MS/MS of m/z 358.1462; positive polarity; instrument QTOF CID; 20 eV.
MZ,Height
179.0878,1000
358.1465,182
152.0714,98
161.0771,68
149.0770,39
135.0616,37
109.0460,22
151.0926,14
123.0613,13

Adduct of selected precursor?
[M+H]+
Formula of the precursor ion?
C20H21FNO4+
Peak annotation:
179.0878 C11H12FO+; 161.0771 C11H10F+; 149.0770 C10H10F+; 135.0616 C9H8F+
Give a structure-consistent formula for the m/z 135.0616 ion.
C9H8F+
Any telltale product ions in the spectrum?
109.0460 = fluorobenzyl
Formula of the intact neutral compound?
C20H20FNO4
What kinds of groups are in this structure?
amide, benzene ring, aryl fluoride
Title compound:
N-(2,3-dihydro-1,4-benzodioxin-5-yl)-4-(3-fluorophenyl)oxane-4-carboxamide
Deduced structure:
O=C(Nc1cccc2c1OCCO2)C1(c2cccc(F)c2)CCOCC1
